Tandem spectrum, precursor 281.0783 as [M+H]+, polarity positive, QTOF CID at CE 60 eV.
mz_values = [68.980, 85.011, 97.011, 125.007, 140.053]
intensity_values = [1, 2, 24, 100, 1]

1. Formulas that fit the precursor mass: C13H8N6O2 (+0.5 ppm), C13H16N2OS2 (+2.2 ppm), C8H16F3O5P (+8.1 ppm); 48 CHNOPSFCl formulas within 10 ppm
2. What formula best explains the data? C13H16N2OS2
3. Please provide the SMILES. CCc1nc(CCNC(=O)c2ccc(C)s2)cs1
4. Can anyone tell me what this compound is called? N-[2-(2-ethyl-1,3-thiazol-4-yl)ethyl]-5-methylthiophene-2-carboxamide
